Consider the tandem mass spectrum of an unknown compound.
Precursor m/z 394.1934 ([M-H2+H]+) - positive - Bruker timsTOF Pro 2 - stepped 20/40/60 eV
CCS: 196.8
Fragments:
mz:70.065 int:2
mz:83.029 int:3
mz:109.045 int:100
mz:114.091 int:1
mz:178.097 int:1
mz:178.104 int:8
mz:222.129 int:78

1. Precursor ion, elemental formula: C23H25FN3O2+
2. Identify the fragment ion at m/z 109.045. C7H6F+
3. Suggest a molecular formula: C23H26FN3O2
4. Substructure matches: tertiary amine; benzene ring; aryl fluoride
5. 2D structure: Cc1ccccc1Cc1noc(CN(Cc2ccc(F)cc2)C2CCOCC2)n1
